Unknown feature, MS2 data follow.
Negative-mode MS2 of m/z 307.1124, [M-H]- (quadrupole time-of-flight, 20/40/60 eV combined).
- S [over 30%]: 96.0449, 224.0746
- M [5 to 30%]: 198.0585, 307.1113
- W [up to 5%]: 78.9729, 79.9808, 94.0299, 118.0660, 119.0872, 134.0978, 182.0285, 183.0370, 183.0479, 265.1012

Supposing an [M-H]- ion, M works out to 307.1124 + 1.0073 = 308.1197 Da.
Formula: C15H20N2O3S, +0.7 ppm, RDBE 7 (one of 43 candidates at 10 ppm).
Fragment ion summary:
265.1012 C13H17N2O2S-, loss of C2H2O
224.0746 C11H14NO2S-, loss of C4H5NO
198.0585 C9H12NO2S-, loss of C6H7NO
183.0479 C9H11O2S-, loss of C6H8N2O
96.0449 C5H6NO-, loss of C10H13NO2S
Each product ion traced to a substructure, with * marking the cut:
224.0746 *CCNS(=O)(=O)c1ccc(C(C)C)cc1
198.0585 *NS(=O)(=O)c1ccc(C(C)C)cc1
183.0479 *S(=O)(=O)c1ccc(C(C)C)cc1
96.0449 *CC(=O)NCC#C
Everything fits C#CCNC(=O)CCNS(=O)(=O)c1ccc(C(C)C)cc1, a C15H20N2O3S molecule.
